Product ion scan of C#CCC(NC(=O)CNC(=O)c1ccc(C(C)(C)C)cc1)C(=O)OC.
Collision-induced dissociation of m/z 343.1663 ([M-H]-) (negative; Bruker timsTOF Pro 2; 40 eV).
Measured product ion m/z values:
moderate (5-30%): 94.030 [C5H4NO-], 99.020 [C3H3N2O2-], 133.101 [C10H13-], 172.113 [C12H14N-], 176.109 [C11H14NO-], 190.124 [C12H16NO-], 202.123 [C13H16NO-], 215.120 [C13H15N2O-], 245.132, 251.119 [C16H15N2O-]. intense (30-100%): 216.103 [C13H14NO2-], 233.129 [C13H17N2O2-].
Collision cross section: 196.7
